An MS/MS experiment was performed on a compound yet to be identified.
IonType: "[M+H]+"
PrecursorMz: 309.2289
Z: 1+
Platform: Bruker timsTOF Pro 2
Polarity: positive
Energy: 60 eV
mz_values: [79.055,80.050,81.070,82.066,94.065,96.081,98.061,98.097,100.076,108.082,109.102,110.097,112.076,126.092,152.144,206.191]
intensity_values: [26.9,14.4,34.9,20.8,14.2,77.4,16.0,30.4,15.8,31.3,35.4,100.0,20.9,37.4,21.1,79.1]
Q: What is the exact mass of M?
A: 308.2212
Q: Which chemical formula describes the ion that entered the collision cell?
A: C16H29N4O2+
Q: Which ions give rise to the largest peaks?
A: 206.191 C14H24N+, 126.092 C7H12NO+, 110.097 C7H12N+, 109.102 C8H13+, 108.082 C7H10N+, 98.097 C6H12N+, 96.081 C6H10N+, 81.070 C6H9+
Q: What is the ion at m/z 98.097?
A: C6H12N+
Q: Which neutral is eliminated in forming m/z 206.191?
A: C2H5N3O2
Q: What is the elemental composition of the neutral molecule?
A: C16H28N4O2
Q: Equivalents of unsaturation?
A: 5
Q: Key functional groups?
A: alcohol; tertiary amine; piperidine
Q: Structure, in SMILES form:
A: CC1CCC(O)(CN2CCCC(O)(Cn3ccnn3)C2)CC1
